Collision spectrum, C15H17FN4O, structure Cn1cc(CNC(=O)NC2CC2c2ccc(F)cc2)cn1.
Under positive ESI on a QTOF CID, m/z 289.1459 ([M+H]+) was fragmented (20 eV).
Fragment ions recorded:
289.146[100] "C15H18FN4O+"
152.088[15] "C9H11FN+"
138.067[32] "C6H8N3O+"
135.061[3] "C9H8F+"
109.046[4] "C7H6F+"
95.061[42]
83.061[30] "C4H7N2+"
Ion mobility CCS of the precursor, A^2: 177.3
